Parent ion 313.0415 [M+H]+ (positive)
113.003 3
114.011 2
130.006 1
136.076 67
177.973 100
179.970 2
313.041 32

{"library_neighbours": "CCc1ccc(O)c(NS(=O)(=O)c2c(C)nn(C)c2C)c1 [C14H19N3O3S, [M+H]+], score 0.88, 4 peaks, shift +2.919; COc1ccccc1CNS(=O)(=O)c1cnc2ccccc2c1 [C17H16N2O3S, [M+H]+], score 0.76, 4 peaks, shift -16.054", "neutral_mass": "312.0335", "candidate_formulas": "C10H7F2N6O2P (+1.9 ppm), C13H13ClN2O3S (+2.2 ppm), C9H11F6O3P (-2.5 ppm), C18H10ClFO2 (-3.6 ppm), C15H14Cl2O3 (+7.1 ppm); 91 CHNOPSFCl formulas within 10 ppm", "formula": "C13H13ClN2O3S", "groups": "phenol; aniline nitrogen; sulfonamide; benzene ring; pyridine; aryl chloride", "smiles": "CCN(c1ccc(O)cc1)S(=O)(=O)c1cncc(Cl)c1", "instrument": "Bruker timsTOF Pro 2", "collision_energy": "20 eV", "ccs": "170.5"}
